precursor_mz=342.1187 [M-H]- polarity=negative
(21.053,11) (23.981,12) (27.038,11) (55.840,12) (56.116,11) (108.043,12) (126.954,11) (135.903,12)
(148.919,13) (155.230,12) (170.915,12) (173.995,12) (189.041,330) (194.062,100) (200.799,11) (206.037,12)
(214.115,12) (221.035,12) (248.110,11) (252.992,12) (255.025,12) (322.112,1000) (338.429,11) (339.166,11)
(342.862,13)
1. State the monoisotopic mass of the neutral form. 343.1256
2. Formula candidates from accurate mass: C14H16F3N5O2 (+1.1 ppm), C8H18F5N5O4 (-5.6 ppm), C20H14FN5 (+7.7 ppm); 60 CHNOPSFCl formulas within 10 ppm
3. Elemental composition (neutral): C14H16F3N5O2
4. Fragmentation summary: 322.112 C14H14F2N5O2-, 189.041 C8H5N4O2-
5. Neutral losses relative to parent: FH (hydrogen fluoride) to 322.112
6. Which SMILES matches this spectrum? Cc1cc(C(=O)N2CCCCC2c2nnc(CC(F)(F)F)o2)[nH]n1
7. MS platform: Bruker timsTOF Pro 2
8. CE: 20/40/60 eV combined
9. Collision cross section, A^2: 197.7
